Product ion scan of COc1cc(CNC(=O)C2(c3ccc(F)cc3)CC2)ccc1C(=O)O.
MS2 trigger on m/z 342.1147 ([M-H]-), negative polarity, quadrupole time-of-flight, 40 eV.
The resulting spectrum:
#m/z	rel. int.	ion
132.045	100	C8H6NO-
135.062	82	C9H8F-
160.040	79	C9H6NO2-
95.031	77	C6H4F-
147.033	59	C8H5NO2-
144.046	47	C9H6NO-
162.056	44	C9H8NO2-
148.040	41	C8H6NO2-
120.046	34	C7H6NO-
104.050	29	C7H6N-
157.053	28
107.050	27	C7H7O-
